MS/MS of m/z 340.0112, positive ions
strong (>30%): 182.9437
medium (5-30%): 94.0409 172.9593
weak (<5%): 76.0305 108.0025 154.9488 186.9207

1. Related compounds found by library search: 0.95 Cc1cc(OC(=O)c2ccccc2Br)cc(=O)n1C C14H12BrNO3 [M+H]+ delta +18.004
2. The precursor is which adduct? [M+H]+
3. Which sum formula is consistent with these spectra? C13H14BrN3OS
4. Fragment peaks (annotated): 182.9437 C7H4BrO+
5. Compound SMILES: c1cccc(Br)c1C(=O)Nc1nc(C(C)(C)C)ns1
6. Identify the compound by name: 2-bromo-N-(3-tert-butyl-1,2,4-thiadiazol-5-yl)benzamide
7. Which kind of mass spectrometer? Orbitrap ID-X
8. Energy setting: NCE 60%
